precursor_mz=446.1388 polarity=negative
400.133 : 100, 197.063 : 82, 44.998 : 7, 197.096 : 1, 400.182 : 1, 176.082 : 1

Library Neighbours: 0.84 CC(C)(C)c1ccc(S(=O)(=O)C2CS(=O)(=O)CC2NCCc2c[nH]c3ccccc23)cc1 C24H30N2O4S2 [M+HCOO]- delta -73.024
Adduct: [M+HCOO]-
Formula: C20H23N3O4S
Fragments: 400.133 C20H22N3O4S-
Neutral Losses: CH2O2 (formic acid from the adduct) to 400.133
Smiles: c1cc(CC(=O)NCc2ccc(-c3ccnn3C)o2)ccc1S(=O)(=O)C(C)C
Instrument: Orbitrap ID-X
Collision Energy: 15% (normalized)
